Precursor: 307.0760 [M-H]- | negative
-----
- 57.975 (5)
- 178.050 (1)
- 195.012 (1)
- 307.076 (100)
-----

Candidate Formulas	C8H15F3N2O7 (+0.5 ppm), C14H16N2O4S (+0.6 ppm), C15H9FN6O (+3.5 ppm), C15H12N6S (-3.7 ppm), C11H14F2N2O6 (+4.2 ppm); 35 CHNOPSFCl formulas within 5 ppm
Formula	C14H16N2O4S
Fragments	57.975 CNS-
Smiles	COC(=O)c1cccc(C(=O)NC(=S)N2CCOCC2)c1
Instrument	Orbitrap ID-X
Collision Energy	NCE 20%
